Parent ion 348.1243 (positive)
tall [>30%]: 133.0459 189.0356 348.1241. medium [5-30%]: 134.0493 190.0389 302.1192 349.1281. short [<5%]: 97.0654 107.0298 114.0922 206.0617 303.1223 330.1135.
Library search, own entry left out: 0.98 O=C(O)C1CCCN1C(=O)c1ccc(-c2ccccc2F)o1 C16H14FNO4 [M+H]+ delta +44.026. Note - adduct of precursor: [M+H]+. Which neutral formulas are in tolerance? C18H18FNO5 (+0.4 ppm), C11H26NO7PS (+0.8 ppm), C19H22FNS2 (-2.2 ppm), C12H27FNO3PS2 (+4.7 ppm), C13H22Cl2F3N3 (+7.9 ppm); 77 CHNOPSFCl formulas within 10 ppm. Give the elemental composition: C18H18FNO5. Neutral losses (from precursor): CH2O2 (formic acid (or H2O + CO)) to 302.1192. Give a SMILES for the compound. O=C(NC(C(=O)O)C1CCCOC1)c1ccc(-c2ccc(F)cc2)o1. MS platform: Bruker timsTOF Pro 2. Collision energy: stepped 20/40/60 eV. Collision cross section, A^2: 180.7.
